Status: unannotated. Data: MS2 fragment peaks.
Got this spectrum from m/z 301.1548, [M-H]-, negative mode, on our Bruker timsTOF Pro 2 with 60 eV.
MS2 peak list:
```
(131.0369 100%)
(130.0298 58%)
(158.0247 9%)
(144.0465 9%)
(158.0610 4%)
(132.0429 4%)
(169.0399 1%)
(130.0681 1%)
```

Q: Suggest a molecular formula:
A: C17H22N2O3
Q: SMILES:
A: OC1CN(C(=O)c2cc3ccc(OCC)cc3[nH]2)CC1CC
